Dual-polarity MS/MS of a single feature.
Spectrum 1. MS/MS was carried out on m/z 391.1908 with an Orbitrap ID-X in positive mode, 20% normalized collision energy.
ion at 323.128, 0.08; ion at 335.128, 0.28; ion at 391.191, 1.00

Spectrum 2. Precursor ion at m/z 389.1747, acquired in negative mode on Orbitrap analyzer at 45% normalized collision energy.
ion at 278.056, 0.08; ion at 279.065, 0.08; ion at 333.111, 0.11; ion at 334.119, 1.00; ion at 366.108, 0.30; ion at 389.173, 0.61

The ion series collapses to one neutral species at 390.1835 from 391.1908 as [M+H]+; 390.1820 from 389.1747 as [M-H]-.
{"formula": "C25H26O4", "fragments": "from the [M+H]+ precursor, 335.128 C21H19O4+, 323.128 C20H19O4+", "np_class": "Shikimates and Phenylpropanoids / Isoflavonoids / Isoflavones", "smiles": "CC(C)=CCc1cc(-c2coc3c(CC=C(C)C)c(O)ccc3c2=O)ccc1O", "name": "Erysubin f", "main_family": "Fabaceae"}
